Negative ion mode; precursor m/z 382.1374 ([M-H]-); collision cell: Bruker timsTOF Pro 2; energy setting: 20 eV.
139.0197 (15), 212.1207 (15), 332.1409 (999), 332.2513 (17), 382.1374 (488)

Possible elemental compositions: C21H19F2N3O2 (+0.4 ppm), C15H25Cl2F2N5 (-2.2 ppm), C11H25F4N5OS2 (+2.6 ppm), C20H24ClF2NO2 (-4.4 ppm), C14H30N3O3PS2 (-5.1 ppm); 100 CHNOPSFCl formulas within 10 ppm. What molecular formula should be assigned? C21H19F2N3O2. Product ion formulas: 332.1409 C20H18N3O2-. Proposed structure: Cc1c(C2CC2)nn(-c2ccccc2)c1NC(=O)c1ccccc1OC(F)F. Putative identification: N-(3-cyclopropyl-4-methyl-1-phenyl-1H-pyrazol-5-yl)-2-(difluoromethoxy)benzamide.
